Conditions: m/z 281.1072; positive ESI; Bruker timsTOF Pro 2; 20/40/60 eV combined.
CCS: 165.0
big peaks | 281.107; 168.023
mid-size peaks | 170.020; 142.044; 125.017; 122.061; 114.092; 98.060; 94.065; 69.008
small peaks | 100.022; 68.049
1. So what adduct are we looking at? [M+H]+
2. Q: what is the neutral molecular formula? C12H16N4O2S
3. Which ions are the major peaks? 168.023 C6H6N3OS+, 114.092 C6H12NO+, 98.060 C5H8NO+
4. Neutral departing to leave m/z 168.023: C6H11NO
5. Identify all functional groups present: alcohol; urea; piperidine
6. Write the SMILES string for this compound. O=C(Nc1nnc(C2CC2)s1)N1CCC2CC2(O)C1
7. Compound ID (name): rac-(1R,6R)-N-(5-cyclopropyl-1,3,4-thiadiazol-2-yl)-1-hydroxy-3-azabicyclo[4.1.0]heptane-3-carboxamide
